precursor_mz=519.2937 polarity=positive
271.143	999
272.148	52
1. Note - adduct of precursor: [2M+Na]+
2. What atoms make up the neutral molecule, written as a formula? C14H20N2O2
3. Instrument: Bruker timsTOF Pro 2
4. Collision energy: 40 eV
5. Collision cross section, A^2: 232.1
